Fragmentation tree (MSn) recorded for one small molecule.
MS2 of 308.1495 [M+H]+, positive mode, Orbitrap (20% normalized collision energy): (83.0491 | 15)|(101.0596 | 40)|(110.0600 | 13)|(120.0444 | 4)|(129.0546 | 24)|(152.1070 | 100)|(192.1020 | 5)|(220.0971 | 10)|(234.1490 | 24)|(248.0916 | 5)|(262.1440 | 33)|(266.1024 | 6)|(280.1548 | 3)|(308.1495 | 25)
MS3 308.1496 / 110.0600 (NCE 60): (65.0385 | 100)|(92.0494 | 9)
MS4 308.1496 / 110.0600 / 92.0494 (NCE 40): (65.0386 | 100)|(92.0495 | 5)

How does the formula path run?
C16H22NO5+, minus C10H14O4 gives C6H8NO+, minus H2O gives C6H6N+
{"formula": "C16H21NO5", "smiles": "CCCOc1ccccc1NC(=O)C1CC(C)C(C(=O)O)O1"}
